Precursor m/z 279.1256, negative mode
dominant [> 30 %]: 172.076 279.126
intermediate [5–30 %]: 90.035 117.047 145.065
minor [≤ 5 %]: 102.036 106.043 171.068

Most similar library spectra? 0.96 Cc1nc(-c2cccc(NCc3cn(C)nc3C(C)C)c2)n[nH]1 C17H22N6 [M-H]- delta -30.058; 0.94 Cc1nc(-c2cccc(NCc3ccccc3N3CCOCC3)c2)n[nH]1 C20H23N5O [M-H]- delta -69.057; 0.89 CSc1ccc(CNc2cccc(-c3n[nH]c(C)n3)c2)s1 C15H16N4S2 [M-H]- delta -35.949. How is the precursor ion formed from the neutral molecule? [M-H]-. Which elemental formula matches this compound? C16H16N4O. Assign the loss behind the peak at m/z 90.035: C10H11N3O. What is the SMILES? Cc1nc(-c2cccc(NCc3cccc(O)c3)c2)n[nH]1. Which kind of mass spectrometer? Bruker timsTOF Pro 2. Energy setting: 20/40/60 eV combined. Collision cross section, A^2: 163.9.
